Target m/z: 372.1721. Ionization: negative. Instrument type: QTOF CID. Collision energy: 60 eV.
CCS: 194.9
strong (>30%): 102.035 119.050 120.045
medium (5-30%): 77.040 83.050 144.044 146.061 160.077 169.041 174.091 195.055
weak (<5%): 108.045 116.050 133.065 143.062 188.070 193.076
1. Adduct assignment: [M-H]-
2. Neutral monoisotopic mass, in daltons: 373.1790
3. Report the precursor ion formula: C23H22N3O2-
4. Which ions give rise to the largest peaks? 120.045 C7H6NO-; 119.050 C8H7O-; 102.035 C7H4N-
5. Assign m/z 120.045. C7H6NO-
6. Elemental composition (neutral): C23H23N3O2
7. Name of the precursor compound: 1-benzoyl-N-[1-(4-cyanophenyl)cyclobutyl]pyrrolidine-3-carboxamide
8. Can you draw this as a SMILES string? N#Cc1ccc(C2(NC(=O)C3CCN(C(=O)c4ccccc4)C3)CCC2)cc1
